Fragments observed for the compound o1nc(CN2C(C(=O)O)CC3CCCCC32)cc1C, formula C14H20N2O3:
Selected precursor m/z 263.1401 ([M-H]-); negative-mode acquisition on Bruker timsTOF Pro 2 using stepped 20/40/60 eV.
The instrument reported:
ProductMz: 82.0300,168.1032,219.1498,263.1409
Height: 100,15,16,8
assignment: C4H4NO-,C9H14NO2-,C13H19N2O-,C14H19N2O3-
Ion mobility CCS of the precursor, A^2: 164.8
